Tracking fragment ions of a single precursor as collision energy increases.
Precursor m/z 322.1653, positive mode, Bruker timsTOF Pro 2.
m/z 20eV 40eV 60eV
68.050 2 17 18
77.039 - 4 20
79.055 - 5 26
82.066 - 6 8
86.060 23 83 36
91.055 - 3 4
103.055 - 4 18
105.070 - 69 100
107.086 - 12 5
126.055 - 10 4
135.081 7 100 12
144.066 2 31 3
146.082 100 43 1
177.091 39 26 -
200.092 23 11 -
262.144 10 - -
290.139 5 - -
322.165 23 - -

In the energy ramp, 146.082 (C6H12NO3+) starts as the base peak and 105.070 (C8H9+) ends as it.
Question: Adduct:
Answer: [M+H]+
Question: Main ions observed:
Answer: 262.144 C15H20NO3+; 200.092 C9H14NO4+; 177.091 C11H13O2+; 146.082 C6H12NO3+; 144.066 C6H10NO3+; 135.081 C9H11O+; 126.055 C6H8NO2+; 107.086 C8H11+
Question: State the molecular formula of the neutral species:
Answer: C17H23NO5
Question: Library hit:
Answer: methyl (2S,4R)-1-[3-(2,3-dimethylphenoxy)propanoyl]-4-hydroxypyrrolidine-2-carboxylate
Question: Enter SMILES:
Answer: COC(=O)C1CC(O)CN1C(=O)CCOc1cccc(C)c1C
